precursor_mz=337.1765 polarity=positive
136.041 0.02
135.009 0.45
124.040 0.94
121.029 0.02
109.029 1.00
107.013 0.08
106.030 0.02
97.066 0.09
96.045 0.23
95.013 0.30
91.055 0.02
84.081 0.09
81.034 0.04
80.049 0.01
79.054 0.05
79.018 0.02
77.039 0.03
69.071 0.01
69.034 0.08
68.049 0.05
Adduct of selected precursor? [M+H]+
Neutral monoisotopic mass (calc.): 336.1685
Formula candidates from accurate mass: C10H21F5N6O (-1.4 ppm), C17H24N2O5 (+2.1 ppm), C15H21FN6O2 (-5.3 ppm), C17H24F4O2 (-6.0 ppm), C8H23F3N8OS (+7.3 ppm); 39 CHNOPSFCl formulas within 10 ppm
From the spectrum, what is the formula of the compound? C17H24N2O5
What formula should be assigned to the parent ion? C17H25N2O5+
Can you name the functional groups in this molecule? amide; morpholine; furan
2D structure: CC1(C)CN(C(=O)c2ccoc2CC(N)=O)CC2(CCCOC2)O1
Compound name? 2-(3-{2,2-dimethyl-1,8-dioxa-4-azaspiro[5.5]undecane-4-carbonyl}furan-2-yl)acetamide
Instrument: Bruker timsTOF Pro 2
Which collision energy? 60 eV
CCS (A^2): 177.5
